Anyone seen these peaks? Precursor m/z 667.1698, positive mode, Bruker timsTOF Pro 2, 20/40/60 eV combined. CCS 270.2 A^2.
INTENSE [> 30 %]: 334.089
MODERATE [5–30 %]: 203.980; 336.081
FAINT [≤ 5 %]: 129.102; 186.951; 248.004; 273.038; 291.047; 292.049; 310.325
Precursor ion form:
[2M+H]+
Monoisotopic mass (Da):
333.0817
Based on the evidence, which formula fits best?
C12H19N3O4S2
What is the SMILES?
Cc1sc(C(=O)N2CCN(CCO)CC2)cc1S(N)(=O)=O
